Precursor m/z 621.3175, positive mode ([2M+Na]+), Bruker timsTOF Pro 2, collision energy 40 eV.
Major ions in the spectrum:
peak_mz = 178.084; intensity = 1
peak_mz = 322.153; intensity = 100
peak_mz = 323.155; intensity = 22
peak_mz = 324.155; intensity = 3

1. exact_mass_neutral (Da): 299.1634
2. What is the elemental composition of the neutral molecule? C17H21N3O2
3. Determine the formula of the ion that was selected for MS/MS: C34H42N6NaO4+
4. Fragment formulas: 322.153 C17H21N3NaO2+
5. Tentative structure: O=C(NCCC(=O)Nc1cccc2cccnc12)C(C)(C)C
